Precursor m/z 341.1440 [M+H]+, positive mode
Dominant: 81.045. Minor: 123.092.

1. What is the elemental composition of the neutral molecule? C18H20N4OS
2. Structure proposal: Cc1c(-c2ccccc2)[nH]c(SCc2nccn2C(C)C)nc1=O
3. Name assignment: 5-methyl-6-phenyl-2-({[1-(propan-2-yl)-1H-imidazol-2-yl]methyl}sulfanyl)-1,4-dihydropyrimidin-4-one
4. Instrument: Bruker timsTOF Pro 2
5. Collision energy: 60 eV
6. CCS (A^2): 179.8
